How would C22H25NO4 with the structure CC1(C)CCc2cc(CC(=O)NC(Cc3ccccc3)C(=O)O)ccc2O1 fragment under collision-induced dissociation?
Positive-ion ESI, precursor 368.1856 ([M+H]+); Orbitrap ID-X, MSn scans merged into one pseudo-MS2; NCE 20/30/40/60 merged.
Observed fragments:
over 30%: 91.054 / 103.054 / 120.081 / 166.086 / 175.112
5 to 30%: 51.023 / 65.038 / 77.038 / 79.054 / 95.049 / 105.070 / 119.049 / 133.065 / 135.044 / 141.070 / 157.101
up to 5%: 93.070 / 115.054 / 117.070 / 368.186
